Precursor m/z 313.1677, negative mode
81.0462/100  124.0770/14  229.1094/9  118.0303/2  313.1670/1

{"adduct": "[M-H]-", "neutral_mass": "314.1743", "formula": "C17H22N4O2", "precursor_ion": "C17H21N4O2-", "fragments": "229.1094 C12H13N4O-, 81.0462 C4H5N2-", "smiles": "Cc1cc(C(=O)Nc2cccc(CN)c2)n(C2CCOCC2)n1", "name": "N-[3-(aminomethyl)phenyl]-3-methyl-1-(oxan-4-yl)-1H-pyrazole-5-carboxamide", "instrument": "Bruker timsTOF Pro 2", "collision_energy": "40 eV", "ccs": "184.4"}
